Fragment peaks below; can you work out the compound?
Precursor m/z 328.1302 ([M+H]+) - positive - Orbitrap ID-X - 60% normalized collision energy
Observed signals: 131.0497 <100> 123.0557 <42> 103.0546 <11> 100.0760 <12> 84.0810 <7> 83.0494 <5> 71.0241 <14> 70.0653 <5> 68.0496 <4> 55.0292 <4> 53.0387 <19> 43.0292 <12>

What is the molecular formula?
C17H17N3O4
Annotated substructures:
amide, benzene ring, furan
Give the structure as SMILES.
o1cc(CC(=O)NC2(c3ncon3)CCOCC2)c2ccccc12
